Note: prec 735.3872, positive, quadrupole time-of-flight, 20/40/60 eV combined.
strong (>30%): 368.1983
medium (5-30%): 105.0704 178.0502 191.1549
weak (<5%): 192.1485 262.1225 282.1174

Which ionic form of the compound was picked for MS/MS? [2M+H]+
What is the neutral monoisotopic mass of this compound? 367.1896
Neutral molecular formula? C21H25N3O3
Structure, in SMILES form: CC(=O)Nc1ccc(O)c(C(=O)N2CCN(Cc3cccc(C)c3)CC2)c1
